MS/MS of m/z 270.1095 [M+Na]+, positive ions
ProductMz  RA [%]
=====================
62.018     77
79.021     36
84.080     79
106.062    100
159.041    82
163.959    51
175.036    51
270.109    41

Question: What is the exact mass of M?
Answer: 247.1208
Question: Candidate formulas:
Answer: C12H19F2NS (-1.4 ppm), C14H17NO3 (-2.3 ppm), C9H17F4NO2 (+3.0 ppm); 6 CHNOPSFCl formulas within 5 ppm
Question: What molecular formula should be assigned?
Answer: C14H17NO3
Question: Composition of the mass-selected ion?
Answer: C14H17NNaO3+
Question: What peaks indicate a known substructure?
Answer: 84.080 = tetrahydropyridinium (piperidine type)
Question: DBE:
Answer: 7
Question: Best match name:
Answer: 1-(3-METHYLBENZOYL)PIPERIDINE-2-CARBOXYLIC ACID
Question: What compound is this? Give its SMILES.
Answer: c1(C(=O)N2CCCCC2C(=O)O)cccc(C)c1
Question: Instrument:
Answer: Orbitrap ID-X
Question: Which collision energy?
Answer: NCE 30
